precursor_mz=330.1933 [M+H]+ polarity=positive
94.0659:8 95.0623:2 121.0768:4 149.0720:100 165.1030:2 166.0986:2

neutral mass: 329.1852
formula: C17H23N5O2
fragments: 149.0720 C8H9N2O+, 121.0768 C7H9N2+
smiles: CN(C)c1ccc(C(=O)NC2CCCOC2c2cnn(C)c2)cn1
instrument: Bruker timsTOF Pro 2
collision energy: 40 eV
ccs: 184.2
